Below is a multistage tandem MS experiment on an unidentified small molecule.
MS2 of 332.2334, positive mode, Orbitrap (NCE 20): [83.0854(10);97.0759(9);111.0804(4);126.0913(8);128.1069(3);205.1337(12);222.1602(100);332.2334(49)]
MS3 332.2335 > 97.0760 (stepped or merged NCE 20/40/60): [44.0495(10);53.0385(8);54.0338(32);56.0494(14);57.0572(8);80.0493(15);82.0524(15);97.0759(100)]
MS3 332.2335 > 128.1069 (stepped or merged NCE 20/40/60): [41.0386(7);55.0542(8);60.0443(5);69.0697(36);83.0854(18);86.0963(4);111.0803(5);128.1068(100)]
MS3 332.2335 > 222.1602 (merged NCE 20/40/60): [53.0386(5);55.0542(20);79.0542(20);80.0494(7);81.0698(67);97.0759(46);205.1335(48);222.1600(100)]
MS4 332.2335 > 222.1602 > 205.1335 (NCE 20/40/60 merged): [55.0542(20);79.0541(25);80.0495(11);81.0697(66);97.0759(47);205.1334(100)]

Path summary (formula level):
C19H30N3O2+ -(C14H21NO2)-> C5H9N2+
C19H30N3O2+ -(C12H16N2O)-> C7H14NO+
C19H30N3O2+ -(C7H10O)-> C12H20N3O+ -(H3N)-> C12H17N2O+
Precursor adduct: [M+H]+. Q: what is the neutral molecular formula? C19H29N3O2. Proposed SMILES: O=C(CC1CCCC1)NC1CCC(c2nc(CC3CC3)no2)CC1.
